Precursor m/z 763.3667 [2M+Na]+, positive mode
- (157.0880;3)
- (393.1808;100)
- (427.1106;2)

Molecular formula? C21H26N2O4
Ring/double-bond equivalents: 10
Annotated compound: 3-{1-[2-(2-acetyl-1,2-dihydroisoquinolin-1-yl)acetyl]piperidin-3-yl}propanoic acid
Report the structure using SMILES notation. CC(=O)N1C=Cc2ccccc2C1CC(=O)N1CCCC(CCC(=O)O)C1
Which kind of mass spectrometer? Bruker timsTOF Pro 2
Which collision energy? 40 eV
CCS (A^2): 263.6
